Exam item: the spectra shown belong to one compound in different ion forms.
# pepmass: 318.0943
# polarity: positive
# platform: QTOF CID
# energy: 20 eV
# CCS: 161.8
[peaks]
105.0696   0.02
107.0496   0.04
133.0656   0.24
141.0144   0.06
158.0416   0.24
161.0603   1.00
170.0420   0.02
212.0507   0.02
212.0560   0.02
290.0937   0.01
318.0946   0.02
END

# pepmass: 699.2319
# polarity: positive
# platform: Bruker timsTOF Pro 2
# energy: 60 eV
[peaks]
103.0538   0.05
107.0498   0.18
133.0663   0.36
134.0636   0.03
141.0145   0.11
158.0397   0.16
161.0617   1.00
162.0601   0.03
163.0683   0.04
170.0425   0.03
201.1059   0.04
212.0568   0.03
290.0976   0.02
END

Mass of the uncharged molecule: 349.1132 from 318.0943 as [M+H-CH3OH]+; 349.1123 from 699.2319 as [2M+H]+.
Q: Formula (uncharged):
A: C18H17F2NO4
Q: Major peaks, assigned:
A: from the [M+H-CH3OH]+ precursor, 161.0603 C10H9O2+, 158.0416 C7H6F2NO+, 141.0144 C7H3F2O+, 107.0496 C7H7O+
Q: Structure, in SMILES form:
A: COC(=O)C(CNC(=O)c1c(F)cccc1F)Cc1ccc(O)cc1
